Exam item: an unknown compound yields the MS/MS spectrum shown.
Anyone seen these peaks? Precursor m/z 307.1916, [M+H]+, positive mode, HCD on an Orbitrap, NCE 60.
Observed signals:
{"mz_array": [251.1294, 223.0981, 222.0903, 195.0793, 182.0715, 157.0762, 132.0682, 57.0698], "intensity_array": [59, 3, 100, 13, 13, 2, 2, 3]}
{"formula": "C19H22N4", "smiles": "CCCc1cc(NC(C)CC)n2c(nc3ccccc32)c1C#N"}
